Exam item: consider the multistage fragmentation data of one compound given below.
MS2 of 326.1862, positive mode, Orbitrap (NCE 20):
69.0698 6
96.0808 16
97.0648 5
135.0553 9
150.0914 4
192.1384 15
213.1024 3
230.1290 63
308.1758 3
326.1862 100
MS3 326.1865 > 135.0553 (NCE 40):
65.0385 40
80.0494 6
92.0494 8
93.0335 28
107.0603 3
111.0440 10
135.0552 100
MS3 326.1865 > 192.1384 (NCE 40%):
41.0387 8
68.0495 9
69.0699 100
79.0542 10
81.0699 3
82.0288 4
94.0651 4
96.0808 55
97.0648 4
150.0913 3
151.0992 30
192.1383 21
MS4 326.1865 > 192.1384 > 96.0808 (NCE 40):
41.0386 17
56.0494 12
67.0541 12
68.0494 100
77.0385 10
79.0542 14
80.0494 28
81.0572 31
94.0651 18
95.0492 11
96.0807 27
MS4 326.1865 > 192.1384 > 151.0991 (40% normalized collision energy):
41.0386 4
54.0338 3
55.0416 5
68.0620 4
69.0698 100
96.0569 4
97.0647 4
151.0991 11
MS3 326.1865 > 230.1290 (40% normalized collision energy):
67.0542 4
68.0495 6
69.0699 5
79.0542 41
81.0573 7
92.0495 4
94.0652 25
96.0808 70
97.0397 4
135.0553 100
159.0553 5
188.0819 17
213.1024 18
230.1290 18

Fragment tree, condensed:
C19H24N3O2+ -(C12H17NO)-> C7H7N2O+
C19H24N3O2+ -(C7H6N2O)-> C12H18NO+ -(C6H8O)-> C6H10N+
C19H24N3O2+ -(C7H6N2O)-> C12H18NO+ -(C3H5)-> C9H13NO+
C19H24N3O2+ -(C6H8O)-> C13H16N3O+
ADDUCT: [M+H]+
FORMULA: C19H23N3O2
SMILES: O=C(C1CCCC1)N1CC2CCC2(Nc2nc3ccccc3o2)C1
